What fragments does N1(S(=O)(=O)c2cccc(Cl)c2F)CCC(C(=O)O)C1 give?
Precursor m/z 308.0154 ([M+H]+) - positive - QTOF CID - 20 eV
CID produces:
- Intermediate, 5-30%: 290.0050 / 192.9526
- Dominant, >30%: 262.0102
